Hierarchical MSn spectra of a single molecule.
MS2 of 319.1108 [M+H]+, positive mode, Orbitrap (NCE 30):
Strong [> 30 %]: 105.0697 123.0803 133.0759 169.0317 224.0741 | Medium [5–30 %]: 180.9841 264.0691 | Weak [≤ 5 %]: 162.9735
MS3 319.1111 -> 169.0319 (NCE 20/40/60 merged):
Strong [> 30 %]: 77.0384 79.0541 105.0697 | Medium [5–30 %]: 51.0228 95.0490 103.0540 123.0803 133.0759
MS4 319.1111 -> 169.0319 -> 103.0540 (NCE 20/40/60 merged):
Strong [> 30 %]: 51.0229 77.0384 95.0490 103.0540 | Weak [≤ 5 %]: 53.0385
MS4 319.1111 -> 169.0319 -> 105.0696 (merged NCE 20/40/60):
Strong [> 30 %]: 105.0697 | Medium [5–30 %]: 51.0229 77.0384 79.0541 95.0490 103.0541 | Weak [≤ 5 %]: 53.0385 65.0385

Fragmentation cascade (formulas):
C16H19N2O3S+ -(C8H10N2O)-> C8H9O2S+ -(H2O2S)-> C8H7+
C16H19N2O3S+ -(C8H10N2O)-> C8H9O2S+ -(O2S)-> C8H9+
Formula: C16H18N2O3S
Smiles: Cc1ccc(C)c(S(=O)(=O)N2CC(Oc3ccncc3)C2)c1
